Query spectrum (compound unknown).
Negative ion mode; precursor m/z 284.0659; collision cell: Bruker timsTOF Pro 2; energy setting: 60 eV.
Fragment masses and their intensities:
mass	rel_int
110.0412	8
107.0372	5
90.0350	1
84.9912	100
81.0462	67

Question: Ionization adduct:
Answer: [M-H]-
Question: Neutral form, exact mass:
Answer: 285.0725
Question: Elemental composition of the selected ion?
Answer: C12H9F3N3O2-
Question: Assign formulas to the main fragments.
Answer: 107.0372 C6H5NO-; 84.9912 CF3O-; 81.0462 C4H5N2-
Question: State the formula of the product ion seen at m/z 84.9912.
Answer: CF3O-
Question: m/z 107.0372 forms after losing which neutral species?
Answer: C6H4F3N2O
Question: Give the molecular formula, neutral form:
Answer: C12H10F3N3O2
Question: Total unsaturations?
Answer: 8
Question: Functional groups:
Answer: amide, benzene ring, imidazole, trifluoromethyl
Question: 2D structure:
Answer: c1(OC(F)(F)F)ccc(NC(=O)c2c[nH]c(C)n2)cc1
